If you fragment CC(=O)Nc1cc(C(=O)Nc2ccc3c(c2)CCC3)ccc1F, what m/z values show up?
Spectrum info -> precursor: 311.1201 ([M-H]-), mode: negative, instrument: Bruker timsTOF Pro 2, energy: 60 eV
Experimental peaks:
strong (>30%): 132.0460 [C8H6NO-] 131.0379 [C8H5NO-] 132.0815 [C9H10N-] 118.0304 130.0659 [C9H8N-] 91.0184
medium (5-30%): 89.0265 [C6H3N-] 90.0350 [C6H4N-] 110.0413 [C6H5FN-] 102.0349 [C7H4N-] 92.0260 129.0561
